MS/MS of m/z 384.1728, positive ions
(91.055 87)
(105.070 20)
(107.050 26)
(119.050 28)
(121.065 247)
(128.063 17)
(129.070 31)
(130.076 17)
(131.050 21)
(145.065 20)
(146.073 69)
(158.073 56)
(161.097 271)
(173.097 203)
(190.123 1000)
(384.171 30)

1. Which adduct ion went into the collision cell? [M+H]+
2. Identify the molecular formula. C21H22FN3O3
3. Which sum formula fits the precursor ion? C21H23FN3O3+
4. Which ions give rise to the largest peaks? 129.070 C10H9+, 121.065 C8H9O+, 91.055 C7H7+
5. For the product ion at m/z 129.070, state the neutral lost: C11H14FN3O3
6. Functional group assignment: methoxy, tertiary amine, benzene ring, pyrrolidine, aryl fluoride
7. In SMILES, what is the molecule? COc1cccc(C2CCCN2Cc2nc(COc3ccc(F)cc3)no2)c1
8. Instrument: Bruker timsTOF Pro 2
9. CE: stepped 20/40/60 eV
10. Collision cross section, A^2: 189.0
